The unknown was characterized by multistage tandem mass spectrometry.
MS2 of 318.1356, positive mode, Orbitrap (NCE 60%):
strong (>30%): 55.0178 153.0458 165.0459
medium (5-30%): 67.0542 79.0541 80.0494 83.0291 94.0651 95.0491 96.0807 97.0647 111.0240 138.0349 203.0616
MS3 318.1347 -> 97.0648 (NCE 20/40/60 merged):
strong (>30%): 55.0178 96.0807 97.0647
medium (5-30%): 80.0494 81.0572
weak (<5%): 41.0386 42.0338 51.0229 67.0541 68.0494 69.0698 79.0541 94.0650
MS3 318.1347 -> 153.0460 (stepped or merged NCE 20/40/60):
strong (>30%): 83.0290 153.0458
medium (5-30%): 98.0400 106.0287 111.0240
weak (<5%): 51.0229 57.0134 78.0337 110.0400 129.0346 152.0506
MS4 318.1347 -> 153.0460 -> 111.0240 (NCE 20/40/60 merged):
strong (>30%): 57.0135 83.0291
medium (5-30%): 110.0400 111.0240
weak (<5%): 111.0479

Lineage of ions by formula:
C15H17FN5O2+ -(C9H8FN5O)-> C6H9O+
C15H17FN5O2+ -(C8H11N3O)-> C7H6FN2O+ -(CH2N2)-> C6H4FO+
What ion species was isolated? [M+H]+. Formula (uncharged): C15H16FN5O2. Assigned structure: OC1(Cn2ccnn2)CCN(c2nc3c(F)cccc3o2)CC1.
